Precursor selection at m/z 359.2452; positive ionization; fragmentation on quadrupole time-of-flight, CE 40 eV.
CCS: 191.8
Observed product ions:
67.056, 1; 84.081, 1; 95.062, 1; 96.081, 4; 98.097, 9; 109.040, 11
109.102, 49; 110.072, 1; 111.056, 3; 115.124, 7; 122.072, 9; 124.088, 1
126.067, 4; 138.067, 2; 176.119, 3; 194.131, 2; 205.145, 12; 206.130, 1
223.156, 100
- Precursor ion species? [M+H]+
- Monoisotopic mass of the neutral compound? 358.2369
- Which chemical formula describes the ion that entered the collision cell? C20H31N4O2+
- Assign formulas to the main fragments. 223.156 C11H19N4O+, 205.145 C11H17N4+, 122.072 C6H8N3+, 115.124 C6H15N2+, 109.102 C8H13+, 109.040 C5H5N2O+, 98.097 C6H12N+, 96.081 C6H10N+
- Write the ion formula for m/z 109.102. C8H13+
- What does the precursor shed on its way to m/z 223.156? C9H12O
- What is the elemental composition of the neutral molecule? C20H30N4O2
- how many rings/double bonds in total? 8
- Which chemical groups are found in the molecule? amide; pyrrolidine; pyrazole
- Please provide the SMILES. Cc1c[nH]nc1C(=O)NCC1CN(C(=O)C2CC3CCC2CC3)CC1C
